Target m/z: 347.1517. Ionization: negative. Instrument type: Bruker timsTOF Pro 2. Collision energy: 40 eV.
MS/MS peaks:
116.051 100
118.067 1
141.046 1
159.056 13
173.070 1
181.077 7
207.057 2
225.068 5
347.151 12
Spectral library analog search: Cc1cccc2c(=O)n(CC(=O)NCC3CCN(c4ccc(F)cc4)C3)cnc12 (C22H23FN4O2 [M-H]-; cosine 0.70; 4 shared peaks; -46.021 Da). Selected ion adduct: [M-H]-. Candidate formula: C20H20N4O2. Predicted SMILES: CN1C(=O)CC(CNC(=O)c2cc3ccccc3[nH]2)C1c1ccncc1. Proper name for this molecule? N-{[(2R,3S)-1-methyl-5-oxo-2-(pyridin-4-yl)pyrrolidin-3-yl]methyl}-1H-indole-2-carboxamide.
